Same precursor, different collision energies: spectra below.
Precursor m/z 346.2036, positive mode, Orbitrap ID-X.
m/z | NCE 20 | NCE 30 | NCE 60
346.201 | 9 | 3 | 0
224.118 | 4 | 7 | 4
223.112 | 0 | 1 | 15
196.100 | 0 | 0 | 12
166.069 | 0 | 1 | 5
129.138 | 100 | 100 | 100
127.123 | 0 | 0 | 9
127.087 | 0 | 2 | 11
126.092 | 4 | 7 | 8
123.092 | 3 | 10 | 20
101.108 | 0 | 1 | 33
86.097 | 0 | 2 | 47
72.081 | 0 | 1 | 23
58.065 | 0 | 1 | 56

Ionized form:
[M+H]+
Peak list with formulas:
129.138 C7H17N2+; 127.087 C6H11N2O+; 123.092 C7H11N2+; 101.108 C5H13N2+; 86.097 C5H12N+; 72.081 C4H10N+; 58.065 C3H8N+
Elemental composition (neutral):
C18H24FN5O
In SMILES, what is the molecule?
c1(-n2ncc(NC(=O)N3CCCN(CC)CC3)c2C)ccccc1F
